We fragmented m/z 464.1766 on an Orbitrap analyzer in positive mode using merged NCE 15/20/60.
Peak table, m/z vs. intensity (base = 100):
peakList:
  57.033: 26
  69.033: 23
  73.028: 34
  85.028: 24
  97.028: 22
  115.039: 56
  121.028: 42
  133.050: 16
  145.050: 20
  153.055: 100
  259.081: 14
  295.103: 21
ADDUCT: [M+NH4]+
FORMULA: C19H26O12
GROUPS: ester, alcohol, methoxy, glycoside, benzene ring
SMILES: COC(=O)c1ccccc1OC1OC(COC2OCC(O)C(O)C2O)C(O)C(O)C1O
NAME: Gaultherin
REPORTED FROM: Paeonia tenuifolia, Paeonia anomala, among others
